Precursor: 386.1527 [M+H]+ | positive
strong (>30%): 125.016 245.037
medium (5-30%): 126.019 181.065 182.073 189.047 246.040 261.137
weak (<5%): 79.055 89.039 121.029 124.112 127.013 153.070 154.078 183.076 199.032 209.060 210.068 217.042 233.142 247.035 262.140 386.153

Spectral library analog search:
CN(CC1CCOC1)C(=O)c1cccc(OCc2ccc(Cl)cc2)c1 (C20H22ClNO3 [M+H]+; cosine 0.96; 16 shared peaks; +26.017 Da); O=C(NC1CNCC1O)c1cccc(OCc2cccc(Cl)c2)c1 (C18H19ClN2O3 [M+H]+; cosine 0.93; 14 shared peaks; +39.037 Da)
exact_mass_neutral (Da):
385.1445
Candidate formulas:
C11H25FN7O3PS (-1.8 ppm), C12H25ClFN7O2S (-2.3 ppm), C22H24ClNO3 (+2.5 ppm), C12H22ClF2N7O3 (+3.5 ppm), C10H24FN9O2S2 (-6.3 ppm); 107 CHNOPSFCl formulas within 10 ppm
Which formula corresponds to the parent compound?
C22H24ClNO3
Product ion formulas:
261.137 C15H19NO3+, 245.037 C14H10ClO2+, 189.047 C12H10Cl+, 181.065 C13H9O+, 125.016 C7H6Cl+
Motif-indicating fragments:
125.016 = chlorobenzyl
Which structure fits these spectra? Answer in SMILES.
O=C(c1cccc(OCc2ccc(Cl)cc2)c1)N1CCCC2COCCC21
So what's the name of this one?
1-{3-[(4-chlorophenyl)methoxy]benzoyl}-octahydro-1H-pyrano[4,3-b]pyridine
Instrument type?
Bruker timsTOF Pro 2
Collision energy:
40 eV
CCS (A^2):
192.2
